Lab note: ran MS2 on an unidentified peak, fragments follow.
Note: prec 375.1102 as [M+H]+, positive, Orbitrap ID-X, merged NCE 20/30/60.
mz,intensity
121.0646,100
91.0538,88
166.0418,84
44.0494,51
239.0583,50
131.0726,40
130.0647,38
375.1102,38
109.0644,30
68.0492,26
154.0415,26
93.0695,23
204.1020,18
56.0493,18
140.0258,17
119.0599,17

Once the [M+H]+ adduct is accounted for, M = 375.1102 - 1.0073 = 374.1029 Da.
Elemental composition C19H19ClN2O4 (-1.1 ppm, RDBE 11), picked from 70 formulas within 5 ppm.
Diagnostic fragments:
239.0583 C11H12ClN2O2+, loss of C8H8O2
166.0418 C9H9ClN+, loss of C10H11NO4
121.0646 C8H9O+, loss of C11H11ClN2O3
91.0538 C7H7+, loss of C12H13ClN2O4
44.0494 C2H6N+, loss of C17H14ClNO4
In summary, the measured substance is Cc1ccccc1OCC(=O)NCC1CN(c2cccc(Cl)c2)C(=O)O1, of composition C19H19ClN2O4.
